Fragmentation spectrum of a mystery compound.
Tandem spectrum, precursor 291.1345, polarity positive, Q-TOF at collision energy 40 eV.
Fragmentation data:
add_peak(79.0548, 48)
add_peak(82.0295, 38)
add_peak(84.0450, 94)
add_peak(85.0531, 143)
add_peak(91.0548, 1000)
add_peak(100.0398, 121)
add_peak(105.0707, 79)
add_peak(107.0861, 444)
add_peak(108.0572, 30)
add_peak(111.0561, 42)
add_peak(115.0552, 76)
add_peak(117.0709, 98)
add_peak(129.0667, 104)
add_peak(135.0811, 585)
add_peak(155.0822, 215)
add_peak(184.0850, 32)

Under [M+H]+, neutral M equals 291.1345 - 1.0073 = 290.1272 Da.
For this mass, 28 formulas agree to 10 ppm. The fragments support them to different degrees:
C15H18N2O4 +2.0 ppm, 100%
C9H19N6O3P +5.5 ppm, 98%
C8H15FN8O3 +7.3 ppm, 100%
Coverage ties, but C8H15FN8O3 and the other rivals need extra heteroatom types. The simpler C15H18N2O4 is right (+2.0 ppm; RDBE 8).
The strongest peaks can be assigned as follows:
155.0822 C7H11N2O2+, loss of C8H8O2
135.0811 C9H11O+, loss of C6H8N2O3
107.0861 C8H11+, loss of C7H8N2O4
91.0548 C7H7+, loss of C8H12N2O4
85.0531 C4H7NO+, loss of C11H12NO3
Candidate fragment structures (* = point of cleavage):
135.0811 *C(C)Oc1ccc(C)cc1
91.0548 *c1ccc(C)cc1
What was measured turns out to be Cc1ccc(OC(C)C(=O)N2CC3(CNC(=O)O3)C2)cc1, i.e. C15H18N2O4.
